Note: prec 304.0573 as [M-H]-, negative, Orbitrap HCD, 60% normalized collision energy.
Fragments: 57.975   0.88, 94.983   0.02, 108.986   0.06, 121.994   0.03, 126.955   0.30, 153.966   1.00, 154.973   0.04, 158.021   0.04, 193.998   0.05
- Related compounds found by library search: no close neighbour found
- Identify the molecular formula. C14H15N3OS2
- Assign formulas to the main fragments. 154.973 C5H3N2S2-; 153.966 C5H2N2S2-; 121.994 C5H2N2S-
- Substructures: methoxy; thioether; pyridine; thiophene; imidazole
- Tentative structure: c12ccsc1nc(SCc1ncc(C)c(OC)c1C)[nH]2
